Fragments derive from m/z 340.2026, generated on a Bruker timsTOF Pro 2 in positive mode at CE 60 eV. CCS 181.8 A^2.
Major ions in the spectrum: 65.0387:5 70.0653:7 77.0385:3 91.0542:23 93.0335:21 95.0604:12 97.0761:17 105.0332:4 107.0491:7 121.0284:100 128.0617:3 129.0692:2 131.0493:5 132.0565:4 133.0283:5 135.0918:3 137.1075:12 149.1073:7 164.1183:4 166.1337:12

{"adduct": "[M+H]+", "neutral_mass": "339.1947", "precursor_ion": "C20H26N3O2+", "fragments": "166.1337 C9H16N3+; 137.1075 C8H13N2+; 121.0284 C7H5O2+; 97.0761 C5H9N2+; 95.0604 C5H7N2+; 93.0335 C6H5O+; 91.0542 C7H7+; 70.0653 C4H8N+", "formula": "C20H25N3O2", "rdbe": "10", "smiles": "Cc1cc(C2CCCN(C(=O)c3ccccc3OC3CCC3)C2)n[nH]1", "name": "1-(2-cyclobutoxybenzoyl)-3-(5-methyl-1H-pyrazol-3-yl)piperidine"}
